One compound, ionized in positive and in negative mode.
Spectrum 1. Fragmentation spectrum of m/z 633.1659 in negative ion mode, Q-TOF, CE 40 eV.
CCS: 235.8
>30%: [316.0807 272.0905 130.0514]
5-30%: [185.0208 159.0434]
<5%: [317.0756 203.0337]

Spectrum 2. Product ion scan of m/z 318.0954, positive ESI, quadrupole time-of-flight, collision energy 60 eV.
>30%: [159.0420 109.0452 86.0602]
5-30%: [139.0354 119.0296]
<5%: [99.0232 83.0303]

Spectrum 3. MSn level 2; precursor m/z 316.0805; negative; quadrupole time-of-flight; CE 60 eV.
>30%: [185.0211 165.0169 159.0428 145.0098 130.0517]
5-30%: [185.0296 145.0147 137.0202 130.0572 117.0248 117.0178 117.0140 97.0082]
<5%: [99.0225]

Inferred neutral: 317.0866 from 633.1659 as [2M-H]-, 317.0881 from 318.0954 as [M+H]+, 317.0878 from 316.0805 as [M-H]-
{"formula": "C14H14F3NO4", "fragments": "from the [2M-H]- precursor, 316.0807 C14H13F3NO4-, 272.0905 C13H13F3NO2-, 130.0514 C5H8NO3-", "smiles": "O=C(O)C1COCCN1C(=O)Cc1cccc(C(F)(F)F)c1"}
